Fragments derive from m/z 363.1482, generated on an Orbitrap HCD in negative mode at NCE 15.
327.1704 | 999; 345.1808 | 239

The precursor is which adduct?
[M+Cl]-
Based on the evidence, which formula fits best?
C19H24N2O3
Composition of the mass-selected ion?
C19H24ClN2O3-
